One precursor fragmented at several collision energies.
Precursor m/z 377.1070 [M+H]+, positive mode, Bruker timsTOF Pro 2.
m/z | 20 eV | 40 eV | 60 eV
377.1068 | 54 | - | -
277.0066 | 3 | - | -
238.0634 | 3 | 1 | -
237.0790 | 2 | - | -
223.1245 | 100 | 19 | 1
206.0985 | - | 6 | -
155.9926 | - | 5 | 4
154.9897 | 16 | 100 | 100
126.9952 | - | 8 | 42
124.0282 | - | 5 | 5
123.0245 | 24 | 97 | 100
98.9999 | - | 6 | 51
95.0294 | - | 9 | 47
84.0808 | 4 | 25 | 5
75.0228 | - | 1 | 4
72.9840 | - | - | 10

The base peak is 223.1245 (C12H16FN2O+) when the collision energy is low and 123.0245 (C7H4FO+) when it is high.
1. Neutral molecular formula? C19H18ClFN2O3
2. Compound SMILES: O=C(NC1CCN(C(=O)c2cc(Cl)ccc2O)CC1)c1ccc(F)cc1
